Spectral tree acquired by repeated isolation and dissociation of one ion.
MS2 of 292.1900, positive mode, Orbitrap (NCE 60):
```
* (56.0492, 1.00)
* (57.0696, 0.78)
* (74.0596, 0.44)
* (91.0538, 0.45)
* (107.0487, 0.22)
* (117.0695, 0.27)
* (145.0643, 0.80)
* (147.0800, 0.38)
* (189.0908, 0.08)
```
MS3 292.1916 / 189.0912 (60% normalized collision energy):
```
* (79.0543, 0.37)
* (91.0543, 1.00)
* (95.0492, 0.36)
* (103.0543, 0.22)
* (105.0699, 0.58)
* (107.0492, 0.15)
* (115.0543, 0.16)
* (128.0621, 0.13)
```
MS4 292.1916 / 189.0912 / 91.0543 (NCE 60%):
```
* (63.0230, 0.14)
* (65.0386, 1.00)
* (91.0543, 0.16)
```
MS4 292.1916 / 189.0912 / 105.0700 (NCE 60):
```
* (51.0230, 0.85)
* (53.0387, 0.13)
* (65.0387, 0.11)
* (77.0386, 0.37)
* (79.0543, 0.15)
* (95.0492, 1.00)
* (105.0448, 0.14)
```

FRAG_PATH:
C17H26NO3+, minus C5H13NO gives C12H13O2+, minus C5H6O2 gives C7H7+
C17H26NO3+, minus C5H13NO gives C12H13O2+, minus C4H4O2 gives C8H9+
ADDUCT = [M+H]+
FORMULA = C17H25NO3
CLASS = Benzenoids > Tetralins
SMILES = CC(C)(C)NCC(O)COc1cccc2c1CCCC2=O
NAME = Levobunolol
